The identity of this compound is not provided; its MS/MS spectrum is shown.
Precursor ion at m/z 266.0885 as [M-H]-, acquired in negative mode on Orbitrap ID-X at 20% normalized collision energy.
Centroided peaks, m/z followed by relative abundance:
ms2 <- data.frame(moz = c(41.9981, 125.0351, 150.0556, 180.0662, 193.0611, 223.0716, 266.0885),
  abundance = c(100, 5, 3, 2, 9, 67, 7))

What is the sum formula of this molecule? C10H13N5O4
Compound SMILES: Cc1cn(C2CC(N=[N+]=[N-])C(CO)O2)c(=O)[nH]c1=O
Identify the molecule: zidovudine [azt]
